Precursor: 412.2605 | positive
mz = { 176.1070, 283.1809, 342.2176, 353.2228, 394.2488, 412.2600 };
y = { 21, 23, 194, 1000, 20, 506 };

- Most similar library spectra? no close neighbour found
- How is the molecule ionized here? [M+H]+
- Based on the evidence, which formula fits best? C24H33N3O3
- Common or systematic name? 3-acetamido-N-{[3-(2-methylpropanamido)phenyl]methyl}adamantane-1-carboxamide
- SMILES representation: CC(=O)NC12CC3CC(C1)CC(C(=O)NCc1cccc(NC(=O)C(C)C)c1)(C3)C2
- Instrument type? Bruker timsTOF Pro 2
- CE: 20 eV
- CCS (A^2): 199.1
